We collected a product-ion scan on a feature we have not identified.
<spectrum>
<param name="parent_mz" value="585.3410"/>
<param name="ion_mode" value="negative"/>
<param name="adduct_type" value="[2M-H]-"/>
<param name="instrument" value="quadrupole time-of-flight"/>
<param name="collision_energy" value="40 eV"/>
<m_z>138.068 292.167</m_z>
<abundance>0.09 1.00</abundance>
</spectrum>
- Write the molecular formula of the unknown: C15H23N3O3
- Compute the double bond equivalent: 6
- Detected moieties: carboxylic acid, amide, pyrazole
- Proposed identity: 2-cyclohexyl-3-[(1-ethyl-1H-pyrazol-4-yl)formamido]propanoic acid
- 2D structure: CCn1cc(C(=O)NCC(C(=O)O)C2CCCCC2)cn1
